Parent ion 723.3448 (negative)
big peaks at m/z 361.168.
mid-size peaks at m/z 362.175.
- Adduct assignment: [2M-H]-
- Anyone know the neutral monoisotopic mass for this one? 362.1743
- Elemental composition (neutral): C21H22N4O2
- Formula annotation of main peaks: 361.168 C21H21N4O2-
- Instrument: Bruker timsTOF Pro 2
- Collision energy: 20/40/60 eV combined
- Collision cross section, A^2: 287.7
